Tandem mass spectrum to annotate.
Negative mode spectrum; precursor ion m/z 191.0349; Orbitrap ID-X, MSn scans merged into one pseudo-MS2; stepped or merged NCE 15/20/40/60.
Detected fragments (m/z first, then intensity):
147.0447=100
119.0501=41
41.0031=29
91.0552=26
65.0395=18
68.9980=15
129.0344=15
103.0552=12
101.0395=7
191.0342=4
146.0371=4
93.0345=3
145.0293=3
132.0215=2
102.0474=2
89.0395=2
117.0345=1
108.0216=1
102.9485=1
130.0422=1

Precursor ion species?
[M-H]-
What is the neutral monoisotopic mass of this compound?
192.0423
What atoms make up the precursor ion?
C10H7O4-
Which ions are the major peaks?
147.0447 C9H7O2-; 129.0344 C9H5O-; 119.0501 C8H7O-; 103.0552 C8H7-; 91.0552 C7H7-; 68.9980 C3HO2-; 65.0395 C5H5-; 41.0031 C2HO-
Which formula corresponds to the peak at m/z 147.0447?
C9H7O2-
NEUTRAL_LOSSES:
CO2 (carbon dioxide) to 147.0447
What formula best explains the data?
C10H8O4
RDBE:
7
Structural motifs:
carboxylic acid, phenol, benzene ring
Any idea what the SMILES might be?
O=C(O)C1=Cc2cccc(O)c2OC1
